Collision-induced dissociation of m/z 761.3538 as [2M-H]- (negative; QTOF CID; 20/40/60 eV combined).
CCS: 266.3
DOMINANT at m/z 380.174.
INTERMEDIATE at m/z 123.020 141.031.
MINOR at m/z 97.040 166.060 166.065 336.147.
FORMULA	C20H23N5O3
FRAGMENTS	380.174 C20H22N5O3-, 123.020 C5H3N2O2-
SMILES	Cc1n[nH]c(C(=O)N2CCOCC2c2c(C)nn(-c3ccccc3)c2C)c1O
